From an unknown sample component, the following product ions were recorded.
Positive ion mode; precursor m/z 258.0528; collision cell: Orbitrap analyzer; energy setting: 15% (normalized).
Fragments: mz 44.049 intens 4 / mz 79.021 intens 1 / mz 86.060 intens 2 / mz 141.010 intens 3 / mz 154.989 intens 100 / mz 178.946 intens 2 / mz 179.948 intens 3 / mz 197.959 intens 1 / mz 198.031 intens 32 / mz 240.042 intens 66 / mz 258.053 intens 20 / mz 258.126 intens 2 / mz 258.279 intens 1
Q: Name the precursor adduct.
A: [M+H]+
Q: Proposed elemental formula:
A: C11H12ClNO4
Q: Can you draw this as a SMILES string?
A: CN(CCC(=O)O)C(=O)c1cc(O)ccc1Cl
